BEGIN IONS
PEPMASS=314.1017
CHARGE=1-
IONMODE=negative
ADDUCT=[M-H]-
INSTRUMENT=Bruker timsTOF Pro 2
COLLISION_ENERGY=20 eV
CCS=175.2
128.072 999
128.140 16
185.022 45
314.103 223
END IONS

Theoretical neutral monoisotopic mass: 315.1082. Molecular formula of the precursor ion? C15H15F3NO3-. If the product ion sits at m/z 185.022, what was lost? C6H11NO2. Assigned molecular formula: C15H16F3NO3. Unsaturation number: 7. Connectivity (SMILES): O=C(Cc1cccc(C(F)(F)F)c1)NC1(C(=O)O)CCCC1.
